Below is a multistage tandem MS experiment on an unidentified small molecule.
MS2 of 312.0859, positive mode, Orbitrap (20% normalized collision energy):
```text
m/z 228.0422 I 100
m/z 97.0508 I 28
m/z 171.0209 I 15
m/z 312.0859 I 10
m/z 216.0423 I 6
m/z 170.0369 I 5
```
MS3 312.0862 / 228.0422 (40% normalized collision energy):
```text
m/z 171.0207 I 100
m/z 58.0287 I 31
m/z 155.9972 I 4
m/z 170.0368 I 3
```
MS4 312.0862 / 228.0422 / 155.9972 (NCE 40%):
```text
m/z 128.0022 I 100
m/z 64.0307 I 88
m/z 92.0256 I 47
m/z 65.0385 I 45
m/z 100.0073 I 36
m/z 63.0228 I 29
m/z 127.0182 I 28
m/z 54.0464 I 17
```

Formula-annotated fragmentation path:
C12H15ClN5O3+, minus C2H4N4 gives C10H11ClNO3+, minus C3H6NO gives C7H5ClO2+
ADDUCT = [M+H]+
FORMULA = C12H14ClN5O3
SMILES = COc1cc(CNc2ncn[nH]2)cc(Cl)c1OCC(N)=O
NAME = 2-{2-chloro-6-methoxy-4-[(1H-1,2,4-triazol-3-ylamino)methyl]phenoxy}acetamide
